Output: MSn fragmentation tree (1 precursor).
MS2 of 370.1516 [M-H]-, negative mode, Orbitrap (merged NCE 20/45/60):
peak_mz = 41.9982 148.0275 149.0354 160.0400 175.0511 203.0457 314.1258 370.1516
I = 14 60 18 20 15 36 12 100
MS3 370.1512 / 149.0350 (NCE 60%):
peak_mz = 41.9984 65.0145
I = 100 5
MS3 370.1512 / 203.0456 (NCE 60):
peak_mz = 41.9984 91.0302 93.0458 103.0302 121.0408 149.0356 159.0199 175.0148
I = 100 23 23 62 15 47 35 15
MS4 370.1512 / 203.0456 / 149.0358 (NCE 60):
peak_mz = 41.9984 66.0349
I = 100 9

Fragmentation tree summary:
C18H20N5O4-, minus C11H15N3O2 gives C7H5N2O2-
C18H20N5O4-, minus C8H13N3O gives C10H7N2O3-, minus C3H2O gives C7H5N2O2-
Formula	C18H21N5O4
Smiles	Cc1noc(C2CCN(C(=O)Nc3ccc4c(c3)NC(=O)C(C)O4)CC2)n1
